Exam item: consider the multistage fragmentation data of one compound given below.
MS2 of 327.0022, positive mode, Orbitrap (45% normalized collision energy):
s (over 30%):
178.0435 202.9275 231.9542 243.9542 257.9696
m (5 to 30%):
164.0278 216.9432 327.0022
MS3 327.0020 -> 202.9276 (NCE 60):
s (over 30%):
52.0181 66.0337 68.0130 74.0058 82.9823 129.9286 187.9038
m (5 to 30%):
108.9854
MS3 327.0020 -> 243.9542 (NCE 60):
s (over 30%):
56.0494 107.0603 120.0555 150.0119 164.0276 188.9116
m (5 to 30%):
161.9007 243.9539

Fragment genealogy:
C10H12BrN6S+ -(C5H8N4)-> C5H4BrN2S+
C10H12BrN6S+ -(C3H5N3)-> C7H7BrN3S+
{"adduct": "[M+H]+", "formula": "C10H11BrN6S", "smiles": "CSc1ncc(Br)c(N2CC(n3nccn3)C2)n1"}
